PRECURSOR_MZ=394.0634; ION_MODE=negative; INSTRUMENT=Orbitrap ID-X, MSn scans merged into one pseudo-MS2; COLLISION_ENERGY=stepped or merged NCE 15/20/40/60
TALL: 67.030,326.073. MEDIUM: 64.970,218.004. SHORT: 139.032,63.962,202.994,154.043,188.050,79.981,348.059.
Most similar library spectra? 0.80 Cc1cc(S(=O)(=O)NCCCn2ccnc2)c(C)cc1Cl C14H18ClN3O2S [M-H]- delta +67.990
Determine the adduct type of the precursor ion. [M+HCOO]-
Possible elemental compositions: C16H16ClN3O2S (+0.1 ppm), C13H19NO6S2 (-0.5 ppm), C12H14F3N5S2 (+2.6 ppm); 52 CHNOPSFCl formulas within 5 ppm
From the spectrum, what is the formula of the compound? C16H16ClN3O2S
Groups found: amide; benzene ring; thiazole; aryl chloride
Tentative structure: O=C(Cc1csc(NC(=O)C2CC2)n1)NCc1ccc(Cl)cc1
